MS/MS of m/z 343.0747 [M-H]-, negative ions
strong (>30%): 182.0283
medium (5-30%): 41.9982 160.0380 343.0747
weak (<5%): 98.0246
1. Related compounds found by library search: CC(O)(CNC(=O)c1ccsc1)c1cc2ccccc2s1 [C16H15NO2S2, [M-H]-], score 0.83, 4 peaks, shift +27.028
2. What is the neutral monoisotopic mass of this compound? 344.0806
3. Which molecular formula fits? C15H15F3N2O2S
4. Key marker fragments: 41.9982 = cyanate
5. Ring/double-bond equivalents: 8
6. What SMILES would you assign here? s1cccc1C(C)(O)CNC(=O)Nc1cccc(C(F)(F)F)c1
7. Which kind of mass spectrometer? Orbitrap ID-X
8. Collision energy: NCE 15
